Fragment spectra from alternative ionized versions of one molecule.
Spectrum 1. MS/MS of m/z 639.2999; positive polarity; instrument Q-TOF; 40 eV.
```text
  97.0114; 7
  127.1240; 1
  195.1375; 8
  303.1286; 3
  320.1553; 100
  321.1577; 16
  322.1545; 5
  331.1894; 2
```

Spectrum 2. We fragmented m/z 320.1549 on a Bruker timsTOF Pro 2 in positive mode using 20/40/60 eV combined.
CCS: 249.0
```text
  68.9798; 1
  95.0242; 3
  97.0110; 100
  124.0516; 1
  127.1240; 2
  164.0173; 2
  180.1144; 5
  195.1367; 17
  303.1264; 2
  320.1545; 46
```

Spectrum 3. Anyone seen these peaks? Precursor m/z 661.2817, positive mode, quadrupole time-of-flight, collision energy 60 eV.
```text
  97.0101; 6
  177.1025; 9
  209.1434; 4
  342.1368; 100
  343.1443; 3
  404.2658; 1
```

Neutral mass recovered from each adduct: 319.1463 from 639.2999 as [2M+H]+, 319.1476 from 320.1549 as [M+H]+, 319.1462 from 661.2817 as [2M+Na]+.
1. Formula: C15H21N5OS
2. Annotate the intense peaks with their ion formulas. from the [M+H]+ precursor, 97.0110 C5H5S+; 95.0242 C4H3N2O+
3. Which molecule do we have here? 1-(1-{1-[(thiophen-2-yl)methyl]-1H-1,2,3-triazole-4-carbonyl}piperidin-3-yl)ethan-1-amine
4. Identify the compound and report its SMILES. C(C)(N)C1CCCN(C(=O)c2cn(Cc3cccs3)nn2)C1
